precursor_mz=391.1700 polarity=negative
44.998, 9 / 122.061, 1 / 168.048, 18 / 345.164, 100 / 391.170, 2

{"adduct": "[M+HCOO]-", "neutral_mass": "346.1715", "candidate_formulas": "C19H26N2O2S (+0.9 ppm), C24H23FO (-4.3 ppm), C18H31ClO2S (-4.4 ppm); 29 CHNOPSFCl formulas within 5 ppm", "formula": "C19H26N2O2S", "rdbe": "8", "groups": "urea, benzene ring", "smiles": "C[S+]([O-])Cc1ccccc1NC(=O)NC1CC2CC1C1CCCC21", "instrument": "Orbitrap ID-X", "collision_energy": "15% (normalized)"}
